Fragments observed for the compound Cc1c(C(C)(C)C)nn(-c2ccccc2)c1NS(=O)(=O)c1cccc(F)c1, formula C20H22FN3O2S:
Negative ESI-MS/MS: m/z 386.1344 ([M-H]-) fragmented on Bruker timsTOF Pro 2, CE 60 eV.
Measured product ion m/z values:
# M/Z	RelativeIntensity	annotation
75.025	6
92.051	7
95.031	100	C6H4F-
111.025	16
158.992	52	C6H4FO2S-
228.151	8	C14H18N3-
306.141	9
370.105	48	C19H17FN3O2S-
CCS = 187.1
